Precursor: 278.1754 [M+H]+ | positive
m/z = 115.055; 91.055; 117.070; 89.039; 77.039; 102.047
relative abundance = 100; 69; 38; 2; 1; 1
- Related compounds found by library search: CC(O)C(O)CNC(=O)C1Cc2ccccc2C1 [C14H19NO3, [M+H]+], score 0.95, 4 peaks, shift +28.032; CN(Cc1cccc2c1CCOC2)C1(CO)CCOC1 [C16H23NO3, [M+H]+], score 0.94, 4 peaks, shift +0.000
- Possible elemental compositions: C16H23NO3 (+1.2 ppm), C14H25F2NS (+2.0 ppm), C11H24ClN5O (+4.3 ppm), C10H24N5O2P (+4.9 ppm), C9H20FN7O2 (+6.8 ppm); 8 CHNOPSFCl formulas within 10 ppm
- Formula: C16H23NO3
- Compute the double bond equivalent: 6
- In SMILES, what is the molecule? CC1COC(CO)CN1Cc1cccc2c1CCOC2
- Which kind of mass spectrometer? Bruker timsTOF Pro 2
- Which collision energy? 60 eV
- CCS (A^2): 165.3
